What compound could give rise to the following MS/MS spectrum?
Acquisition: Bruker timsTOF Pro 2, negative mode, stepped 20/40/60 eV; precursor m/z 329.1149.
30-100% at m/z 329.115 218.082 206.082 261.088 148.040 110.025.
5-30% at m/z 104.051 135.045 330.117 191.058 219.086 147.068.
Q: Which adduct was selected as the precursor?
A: [M-H]-
Q: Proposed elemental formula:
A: C17H18N2O5
Q: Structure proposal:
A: COC(=O)c1ccc(CNC(=O)CCNC(=O)c2ccco2)cc1
Q: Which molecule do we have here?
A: methyl 4-({3-[(furan-2-yl)formamido]propanamido}methyl)benzoate
